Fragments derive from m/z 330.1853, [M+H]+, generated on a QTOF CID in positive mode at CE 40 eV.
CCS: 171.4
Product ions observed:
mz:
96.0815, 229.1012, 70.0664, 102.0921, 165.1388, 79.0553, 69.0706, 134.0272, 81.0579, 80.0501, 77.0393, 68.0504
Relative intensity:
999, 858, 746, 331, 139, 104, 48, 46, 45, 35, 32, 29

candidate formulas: C15H27N3O3S (+2.2 ppm), C16H20FN7 (+4.9 ppm), C15H30ClF2NS (+7.5 ppm), C12H29Cl2N5O (+9.4 ppm); 32 CHNOPSFCl formulas within 10 ppm
formula: C15H27N3O3S
fragments: 229.1012 C10H17N2O2S+; 96.0815 C6H10N+; 70.0664 C4H8N+
diagnostic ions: 70.0664 = pyrrolinium (proline/pyrrolidine immonium)
groups: amide; nitrile; sulfonamide; pyrrolidine
smiles: CCN(CC)C(=O)C1CCCN1S(=O)(=O)CC(C)(C)CC#N
